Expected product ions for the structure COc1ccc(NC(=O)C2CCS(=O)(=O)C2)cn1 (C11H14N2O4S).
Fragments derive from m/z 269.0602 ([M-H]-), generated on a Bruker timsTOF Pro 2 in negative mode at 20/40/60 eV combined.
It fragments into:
| m/z | rel. int. | ion |
|---|---|---|
| 269.060 | 100 | C11H13N2O4S- |
| 135.020 | 61 | C6H3N2O2- |
| 203.082 | 56 | C11H11N2O2- |
| 90.985 | 28 | C2H3O2S- |
| 205.099 | 28 | C11H13N2O2- |
| 254.037 | 11 | C10H10N2O4S- |
| 188.059 | 9 | C10H8N2O2- |
| 221.038 | 8 | C10H9N2O2S- |
CCS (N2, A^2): 182.4
